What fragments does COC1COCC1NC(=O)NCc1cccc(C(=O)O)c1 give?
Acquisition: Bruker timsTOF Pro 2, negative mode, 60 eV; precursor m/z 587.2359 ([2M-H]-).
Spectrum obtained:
84.0453 [37] = C4H6NO-; 104.0504 [63] = C7H6N-; 131.0613 [25] = C8H7N2-; 132.0461 [39] = C8H6NO-; 176.0354 [20] = C9H6NO3-; 199.0879 [14] = C12H11N2O-; 249.1240 [14] = C13H17N2O3-; 293.1148 [100] = C14H17N2O5-
CCS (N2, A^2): 237.3
